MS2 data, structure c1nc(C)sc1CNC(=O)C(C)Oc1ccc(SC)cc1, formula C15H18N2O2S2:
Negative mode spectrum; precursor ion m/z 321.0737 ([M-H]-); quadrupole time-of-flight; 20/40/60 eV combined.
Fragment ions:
98.007  363; 123.999  999; 134.006  21; 139.022  266; 175.034  68; 233.022  44; 234.027  64; 249.053  521; 277.046  26
CCS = 178.2
